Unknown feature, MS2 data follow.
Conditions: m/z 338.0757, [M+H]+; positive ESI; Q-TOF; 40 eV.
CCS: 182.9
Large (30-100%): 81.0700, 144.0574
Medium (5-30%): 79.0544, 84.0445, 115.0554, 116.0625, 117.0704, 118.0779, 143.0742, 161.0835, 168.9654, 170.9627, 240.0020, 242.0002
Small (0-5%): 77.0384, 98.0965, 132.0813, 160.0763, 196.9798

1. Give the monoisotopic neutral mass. 337.0677
2. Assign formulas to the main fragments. 161.0835 C10H11NO+, 144.0574 C10H8O+, 117.0704 C9H9+, 116.0625 C9H8+, 81.0700 C6H9+
3. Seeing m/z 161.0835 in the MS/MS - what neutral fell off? C6H10BrO
4. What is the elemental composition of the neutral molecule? C16H20BrNO2
5. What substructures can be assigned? amide, alcohol, benzene ring, aryl bromide
6. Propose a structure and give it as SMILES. O=C(NC1CCC(O)CC1)C1CC1c1ccc(Br)cc1
7. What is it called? 2-(4-bromophenyl)-N-(4-hydroxycyclohexyl)cyclopropane-1-carboxamide
